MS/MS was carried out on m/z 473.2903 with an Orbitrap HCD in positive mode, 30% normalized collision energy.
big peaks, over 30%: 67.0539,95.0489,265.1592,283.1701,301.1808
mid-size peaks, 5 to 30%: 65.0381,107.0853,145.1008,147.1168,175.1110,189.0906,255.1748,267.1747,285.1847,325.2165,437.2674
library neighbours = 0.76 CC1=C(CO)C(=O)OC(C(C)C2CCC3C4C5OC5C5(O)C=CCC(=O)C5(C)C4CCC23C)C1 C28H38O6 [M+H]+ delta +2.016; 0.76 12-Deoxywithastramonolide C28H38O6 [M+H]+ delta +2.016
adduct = [M+H]+
formula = C28H40O6
fragments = 301.1808 C19H25O3+, 283.1701 C19H23O2+, 265.1592 C19H21O+, 95.0489 C6H7O+, 67.0539 C5H7+
class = Lipids and lipid-like molecules / Steroids and steroid derivatives
np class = Terpenoids; Steroids
groups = lactone, ketone, alcohol, epoxide, steroid-type tetracycle
smiles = CC1=C(CO)C(=O)OC(C(C)C2CCC3C4CC5OC56C(O)CCC(=O)C6(C)C4CCC23C)C1
name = Dihydrowithaferin A
reported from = Withania somnifera, Vassobia breviflora, Withania aristata
